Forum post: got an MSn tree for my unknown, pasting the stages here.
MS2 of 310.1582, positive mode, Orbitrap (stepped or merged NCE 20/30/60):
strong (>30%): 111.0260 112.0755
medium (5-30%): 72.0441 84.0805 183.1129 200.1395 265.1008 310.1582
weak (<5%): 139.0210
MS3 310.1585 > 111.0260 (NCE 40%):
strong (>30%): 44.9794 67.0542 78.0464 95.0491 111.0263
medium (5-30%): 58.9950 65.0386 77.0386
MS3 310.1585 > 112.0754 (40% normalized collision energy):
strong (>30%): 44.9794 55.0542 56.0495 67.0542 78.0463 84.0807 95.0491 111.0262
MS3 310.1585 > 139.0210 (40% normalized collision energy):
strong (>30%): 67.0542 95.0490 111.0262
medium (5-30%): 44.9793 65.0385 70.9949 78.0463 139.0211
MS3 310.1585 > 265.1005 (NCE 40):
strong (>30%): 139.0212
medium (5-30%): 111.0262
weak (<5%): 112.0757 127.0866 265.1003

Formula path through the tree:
C15H24N3O2S+ -(C9H17N3O2)-> C6H7S+
C15H24N3O2S+ -(C9H14N2OS)-> C6H10NO+
C15H24N3O2S+ -(C8H17N3O)-> C7H7OS+
C15H24N3O2S+ -(C2H7N)-> C13H17N2O2S+
Which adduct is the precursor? [M+H]+. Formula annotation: C15H23N3O2S. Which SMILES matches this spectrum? Cc1ccc(CNC(=O)C2CCN(C(=O)N(C)C)CC2)s1.
